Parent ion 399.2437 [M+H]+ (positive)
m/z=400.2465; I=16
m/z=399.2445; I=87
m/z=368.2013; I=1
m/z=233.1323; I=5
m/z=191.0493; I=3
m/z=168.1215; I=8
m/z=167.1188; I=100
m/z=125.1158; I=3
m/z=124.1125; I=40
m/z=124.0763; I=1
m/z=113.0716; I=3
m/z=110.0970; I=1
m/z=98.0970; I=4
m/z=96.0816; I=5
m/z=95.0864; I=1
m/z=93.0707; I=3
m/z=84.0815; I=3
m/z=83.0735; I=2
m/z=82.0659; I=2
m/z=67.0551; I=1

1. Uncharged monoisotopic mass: 398.2352
2. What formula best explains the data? C19H34N4O3S
3. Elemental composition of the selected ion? C19H35N4O3S+
4. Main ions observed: 167.1188 C9H15N2O+; 124.1125 C8H14N+; 96.0816 C6H10N+
5. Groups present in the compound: tertiary amine, sulfonamide, urea, piperidine, pyrrolidine
6. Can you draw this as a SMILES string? CN1C2CCC1CC(NC(=O)N1CCCC(S(=O)(=O)NC3CCCC3)C1)C2
7. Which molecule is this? 3-(cyclopentylsulfamoyl)-N-{8-methyl-8-azabicyclo[3.2.1]octan-3-yl}piperidine-1-carboxamide
8. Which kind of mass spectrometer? Bruker timsTOF Pro 2
9. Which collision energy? 20/40/60 eV combined
10. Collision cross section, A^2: 197.5
